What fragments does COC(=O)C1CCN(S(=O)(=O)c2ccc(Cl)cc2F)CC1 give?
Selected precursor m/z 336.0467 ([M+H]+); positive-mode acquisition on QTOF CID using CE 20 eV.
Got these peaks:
s, 30-100%: 276.0259 [C11H12ClFNO2S+]. m, 5-30%: 221.9790 [C7H6ClFNO2S+],304.0211 [C12H12ClFNO3S+],336.0468 [C13H16ClFNO4S+]. w, 0-5%: 82.0654 [C5H8N+],142.0873 [C7H12NO2+],192.9535 [C6H3ClFO2S+].
Collision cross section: 166.1
